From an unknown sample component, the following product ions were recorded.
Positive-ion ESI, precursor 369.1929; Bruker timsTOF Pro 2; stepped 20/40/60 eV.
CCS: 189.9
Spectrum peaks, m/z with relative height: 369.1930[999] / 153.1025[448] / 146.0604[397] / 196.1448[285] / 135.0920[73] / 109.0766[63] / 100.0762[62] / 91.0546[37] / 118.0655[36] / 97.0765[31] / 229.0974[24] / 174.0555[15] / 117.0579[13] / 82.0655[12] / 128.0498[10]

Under [M+H]+, neutral M equals 369.1929 - 1.0073 = 368.1856 Da.
Within 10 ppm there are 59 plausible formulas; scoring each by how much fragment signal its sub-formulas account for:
C17H25FN4O4 -1.0 ppm, 98%
C20H24N4O3 +2.1 ppm, 100%
C15H25ClN8O +4.4 ppm, 98%
C14H25N8O2P +4.9 ppm, 100%
C13H21FN10O2 +6.3 ppm, 100%
Coverage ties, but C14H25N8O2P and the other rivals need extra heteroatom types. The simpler C20H24N4O3 is right (+2.1 ppm; RDBE 11).
What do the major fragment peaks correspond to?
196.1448 C10H18N3O+, loss of C10H7NO2
153.1025 C8H13N2O+, loss of C12H12N2O2
146.0604 C9H8NO+, loss of C11H17N3O2
135.0920 C8H11N2+, loss of C12H14N2O3
118.0655 C8H8N+, loss of C12H17N3O3
109.0766 C6H9N2+, loss of C14H16N2O3
100.0762 C5H10NO+, loss of C15H15N3O2; methylene-morpholinium
97.0765 C5H9N2+, loss of C15H16N2O3
91.0546 C7H7+, loss of C13H18N4O3; benzyl/tropylium
Correct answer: Cc1cc(C)n(CC2CN(C(=O)Cc3ccc4c(c3)NC(=O)C4)CCO2)n1 with formula C20H24N4O3
